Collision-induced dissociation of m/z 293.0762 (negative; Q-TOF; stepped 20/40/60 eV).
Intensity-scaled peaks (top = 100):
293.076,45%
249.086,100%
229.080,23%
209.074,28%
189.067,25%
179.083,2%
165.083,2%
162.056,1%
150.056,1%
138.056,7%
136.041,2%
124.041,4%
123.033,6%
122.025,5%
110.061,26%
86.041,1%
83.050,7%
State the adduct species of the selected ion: [M-H]-
What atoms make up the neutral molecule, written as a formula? C11H13F3N2O4
Structure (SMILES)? O=C1C(NC(=O)C2(C(=O)O)CC2)CCN1CC(F)(F)F
